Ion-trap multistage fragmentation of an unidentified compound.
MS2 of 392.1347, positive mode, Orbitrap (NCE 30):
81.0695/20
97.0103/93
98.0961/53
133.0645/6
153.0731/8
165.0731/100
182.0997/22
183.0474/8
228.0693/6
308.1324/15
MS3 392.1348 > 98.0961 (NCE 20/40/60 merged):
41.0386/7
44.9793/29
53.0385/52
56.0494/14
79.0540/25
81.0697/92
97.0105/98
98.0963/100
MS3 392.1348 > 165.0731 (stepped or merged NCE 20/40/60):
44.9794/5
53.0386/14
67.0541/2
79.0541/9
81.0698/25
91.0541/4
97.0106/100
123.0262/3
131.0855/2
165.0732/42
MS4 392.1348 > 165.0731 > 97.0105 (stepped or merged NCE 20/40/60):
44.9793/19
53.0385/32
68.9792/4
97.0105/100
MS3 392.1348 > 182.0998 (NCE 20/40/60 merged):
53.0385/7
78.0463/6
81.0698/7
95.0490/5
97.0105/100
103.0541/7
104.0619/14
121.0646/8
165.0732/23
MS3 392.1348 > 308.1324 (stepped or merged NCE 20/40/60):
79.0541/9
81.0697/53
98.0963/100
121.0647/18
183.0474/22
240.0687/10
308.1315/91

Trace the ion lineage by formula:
C20H26NO3S2+ -(C14H14O3S2)-> C6H12N+
C20H26NO3S2+ -(C10H13NO3S)-> C10H13S+ -(C5H8)-> C5H5S+
C20H26NO3S2+ -(C10H10O3S)-> C10H16NS+
C20H26NO3S2+ -(C4H4S)-> C16H22NO3S+
Identify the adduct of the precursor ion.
[M+H]+
Formula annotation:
C20H25NO3S2
In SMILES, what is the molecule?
CS(=O)(=O)c1ccc(CCC(=O)NCC2(c3cccs3)CCCC2)cc1
